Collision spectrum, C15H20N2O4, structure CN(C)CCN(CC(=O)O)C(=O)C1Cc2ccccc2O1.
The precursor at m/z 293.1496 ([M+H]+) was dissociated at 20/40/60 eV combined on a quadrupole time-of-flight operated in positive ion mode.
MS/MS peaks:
-----
293.150  18 = C15H21N2O4+
248.093  100 = C13H14NO4+
130.051  17 = C5H8NO3+
119.050  5 = C8H7O+
102.056  3 = C4H8NO2+
91.055  14 = C7H7+
-----
